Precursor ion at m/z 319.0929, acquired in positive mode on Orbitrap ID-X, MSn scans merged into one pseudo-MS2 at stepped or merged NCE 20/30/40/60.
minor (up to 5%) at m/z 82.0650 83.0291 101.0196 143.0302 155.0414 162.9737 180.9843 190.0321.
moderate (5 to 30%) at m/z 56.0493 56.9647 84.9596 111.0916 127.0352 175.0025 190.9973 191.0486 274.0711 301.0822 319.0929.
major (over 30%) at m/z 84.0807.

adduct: [M+H]+
formula: C13H16F2N2O3S
groups: lactam, sulfonamide, benzene ring, aryl fluoride
smiles: Cc1cc(F)c(S(=O)(=O)NC2CCCCNC2=O)cc1F
name: 2,5-difluoro-4-methyl-N-(2-oxoazepan-3-yl)benzene-1-sulfonamide
